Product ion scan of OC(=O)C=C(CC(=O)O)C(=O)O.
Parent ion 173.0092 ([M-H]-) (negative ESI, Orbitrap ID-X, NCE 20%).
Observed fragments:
abundant (>30%): 85.0288
less abundant (5-30%): 111.0080, 129.0185
low abundance (<5%): 173.0081
